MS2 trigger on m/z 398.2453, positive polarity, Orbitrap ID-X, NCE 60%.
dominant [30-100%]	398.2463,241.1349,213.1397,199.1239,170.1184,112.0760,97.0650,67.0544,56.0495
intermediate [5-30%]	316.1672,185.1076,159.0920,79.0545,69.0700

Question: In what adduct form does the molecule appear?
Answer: [M+H]+
Question: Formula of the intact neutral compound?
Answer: C23H31N3O3
Question: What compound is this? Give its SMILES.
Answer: O=C(Cn1c(C2CCCCC2)nc2ccccc21)N1CCOC2(CCOCC2)C1
